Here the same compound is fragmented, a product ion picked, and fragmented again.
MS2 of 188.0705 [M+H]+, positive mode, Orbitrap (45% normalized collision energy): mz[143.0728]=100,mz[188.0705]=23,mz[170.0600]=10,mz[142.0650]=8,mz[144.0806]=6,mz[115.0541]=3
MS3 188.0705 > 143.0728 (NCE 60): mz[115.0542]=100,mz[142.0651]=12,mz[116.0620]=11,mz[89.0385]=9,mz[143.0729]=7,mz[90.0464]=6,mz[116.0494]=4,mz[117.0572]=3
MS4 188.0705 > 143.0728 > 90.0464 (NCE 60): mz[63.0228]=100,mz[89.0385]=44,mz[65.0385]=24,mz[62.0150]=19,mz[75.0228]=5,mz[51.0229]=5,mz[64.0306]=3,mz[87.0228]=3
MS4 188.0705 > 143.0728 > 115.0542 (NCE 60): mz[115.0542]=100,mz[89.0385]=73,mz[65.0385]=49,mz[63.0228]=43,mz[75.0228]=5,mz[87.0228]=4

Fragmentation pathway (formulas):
C11H10NO2+ -(CHO2)-> C10H9N+ -(C3H3N)-> C7H6+
C11H10NO2+ -(CHO2)-> C10H9N+ -(CH2N)-> C9H7+
Neutral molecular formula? C11H9NO2
Name: 2-(isoquinolin-4-yl)acetic acid
Q: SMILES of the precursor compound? O=C(O)Cc1cncc2ccccc12
